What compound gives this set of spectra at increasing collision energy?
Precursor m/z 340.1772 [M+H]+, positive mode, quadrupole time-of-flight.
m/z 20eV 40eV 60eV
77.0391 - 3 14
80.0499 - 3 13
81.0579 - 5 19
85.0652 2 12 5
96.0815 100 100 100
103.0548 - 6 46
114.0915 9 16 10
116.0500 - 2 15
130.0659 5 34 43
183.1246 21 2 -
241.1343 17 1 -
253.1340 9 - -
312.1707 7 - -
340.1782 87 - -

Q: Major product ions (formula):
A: 241.1343 C15H17N2O+; 183.1246 C8H15N4O+; 130.0659 C9H8N+; 116.0500 C8H6N+; 114.0915 C6H12NO+; 103.0548 C8H7+; 96.0815 C6H10N+; 85.0652 C5H9O+
Q: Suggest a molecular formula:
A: C18H21N5O2
Q: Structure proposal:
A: N#Cc1ccc(CCC(=O)N2CCCC(O)(Cn3ccnn3)C2)cc1
